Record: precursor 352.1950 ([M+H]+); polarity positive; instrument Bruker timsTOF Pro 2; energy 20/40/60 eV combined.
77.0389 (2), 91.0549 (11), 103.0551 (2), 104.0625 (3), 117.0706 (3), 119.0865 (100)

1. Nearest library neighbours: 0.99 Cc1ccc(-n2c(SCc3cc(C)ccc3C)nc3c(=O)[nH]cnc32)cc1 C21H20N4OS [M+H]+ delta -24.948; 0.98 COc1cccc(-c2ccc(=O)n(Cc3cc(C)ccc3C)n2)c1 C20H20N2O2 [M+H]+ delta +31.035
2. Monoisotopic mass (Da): 351.1868
3. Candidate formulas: C19H29NO3S (+2.6 ppm), C14H27F2N5OS (-7.7 ppm), C16H31ClFN3S (-9.7 ppm); 31 CHNOPSFCl formulas within 10 ppm
4. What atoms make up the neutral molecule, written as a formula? C19H29NO3S
5. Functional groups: amide; sulfone; benzene ring
6. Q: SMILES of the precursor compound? C1CC(C)CCC1NC(=O)C(C)S(=O)(=O)Cc1cc(C)ccc1C
